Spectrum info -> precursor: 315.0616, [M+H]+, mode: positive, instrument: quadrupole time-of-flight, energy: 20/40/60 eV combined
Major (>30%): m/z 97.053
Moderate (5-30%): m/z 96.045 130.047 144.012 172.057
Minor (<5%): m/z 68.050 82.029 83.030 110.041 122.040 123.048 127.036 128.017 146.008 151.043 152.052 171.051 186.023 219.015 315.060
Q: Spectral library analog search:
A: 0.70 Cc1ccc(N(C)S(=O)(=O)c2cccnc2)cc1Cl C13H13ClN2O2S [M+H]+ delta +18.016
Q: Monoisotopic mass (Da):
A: 314.0537
Q: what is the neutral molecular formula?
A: C13H12F2N2O3S
Q: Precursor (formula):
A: C13H13F2N2O3S+
Q: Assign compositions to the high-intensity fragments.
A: 186.023 C7H8NO3S+, 172.057 C8H8F2NO+, 130.047 C6H6F2N+, 97.053 C5H7NO+, 96.045 C5H6NO+
Q: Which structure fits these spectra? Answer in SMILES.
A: Cc1cc(CS(=O)CC(=O)Nc2ccc(F)cc2F)on1
